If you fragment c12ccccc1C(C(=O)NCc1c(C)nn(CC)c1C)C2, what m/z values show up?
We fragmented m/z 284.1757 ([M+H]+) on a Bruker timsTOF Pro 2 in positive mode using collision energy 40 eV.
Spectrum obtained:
(137.1082;100)  (130.0659;2)  (125.1080;9)  (123.0924;40)  (109.0767;91)  (108.0688;3)  (103.0550;9)  (96.0815;30)  (94.0656;3)  (82.0662;46)  (80.0504;3)  (68.0505;3)
